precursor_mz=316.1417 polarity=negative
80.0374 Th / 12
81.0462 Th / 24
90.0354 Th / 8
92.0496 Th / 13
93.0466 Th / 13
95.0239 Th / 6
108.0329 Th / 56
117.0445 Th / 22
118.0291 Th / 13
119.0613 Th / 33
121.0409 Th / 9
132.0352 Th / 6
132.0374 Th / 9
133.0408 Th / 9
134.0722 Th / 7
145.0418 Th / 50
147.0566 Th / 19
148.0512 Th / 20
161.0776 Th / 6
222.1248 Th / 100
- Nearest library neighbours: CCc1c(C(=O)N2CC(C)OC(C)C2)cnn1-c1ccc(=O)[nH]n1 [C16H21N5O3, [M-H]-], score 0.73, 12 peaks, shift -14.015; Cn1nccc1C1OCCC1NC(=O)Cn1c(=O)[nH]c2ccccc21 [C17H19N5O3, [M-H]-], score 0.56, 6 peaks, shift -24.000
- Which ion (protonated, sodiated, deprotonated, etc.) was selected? [M-H]-
- Candidate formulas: C15H19N5O3 (+0.6 ppm), C11H24FNO8 (+1.2 ppm), C15H24FNO3S (+9.1 ppm); 31 CHNOPSFCl formulas within 10 ppm
- Provide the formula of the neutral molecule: C15H19N5O3
- Exercise: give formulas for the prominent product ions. 148.0512 C7H6N3O-; 92.0496 C6H6N-; 81.0462 C4H5N2-
- Detected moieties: amide, morpholine, pyrazole
- Can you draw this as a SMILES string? CCC1CN(C(=O)c2cnn(-c3ccc(=O)[nH]n3)c2C)CCO1
- Which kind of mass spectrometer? Bruker timsTOF Pro 2
- Which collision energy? 60 eV
- CCS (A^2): 185.2
